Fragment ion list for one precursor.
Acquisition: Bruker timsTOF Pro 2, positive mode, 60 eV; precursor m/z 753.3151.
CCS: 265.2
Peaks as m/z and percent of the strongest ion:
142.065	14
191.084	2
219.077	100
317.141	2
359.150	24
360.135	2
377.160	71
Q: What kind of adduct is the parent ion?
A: [2M+H]+
Q: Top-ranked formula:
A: C21H20N4O3
Q: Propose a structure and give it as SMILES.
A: CC(=O)Nc1cc(NC(C)=O)cc(C(=O)NCc2nccc3ccccc23)c1
Q: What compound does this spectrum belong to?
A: 3,5-diacetamido-N-[(isoquinolin-1-yl)methyl]benzamide
